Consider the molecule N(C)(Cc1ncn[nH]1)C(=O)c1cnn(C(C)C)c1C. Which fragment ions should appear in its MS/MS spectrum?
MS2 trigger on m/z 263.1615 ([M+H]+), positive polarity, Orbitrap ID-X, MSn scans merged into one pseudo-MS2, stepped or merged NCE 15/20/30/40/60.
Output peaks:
HIGH, above 30% of base peak: 109.040 [C5H5N2O+]	151.087 [C8H11N2O+]. MID, 5-30%: 40.018 [C2H2N+]	53.039	82.029	263.162 [C12H19N6O+]. LOW, below 5%: 42.034 [C2H4N+].
